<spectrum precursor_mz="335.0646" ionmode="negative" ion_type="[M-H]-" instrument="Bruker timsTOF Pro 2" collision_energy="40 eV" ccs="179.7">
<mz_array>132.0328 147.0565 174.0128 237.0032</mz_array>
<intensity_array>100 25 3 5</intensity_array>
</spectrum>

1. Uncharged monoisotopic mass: 336.0715
2. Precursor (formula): C14H15N4O2S2-
3. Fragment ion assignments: 174.0128 C8H4N3S-
4. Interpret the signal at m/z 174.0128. C8H4N3S-
5. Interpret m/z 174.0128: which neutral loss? C6H11NO2S
6. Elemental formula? C14H16N4O2S2
7. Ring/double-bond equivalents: 9
8. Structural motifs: amide; methoxy; aniline nitrogen; thioether; benzene ring
9. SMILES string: COc1ccccc1Nc1nnc(SCC(=O)NC2CC2)s1
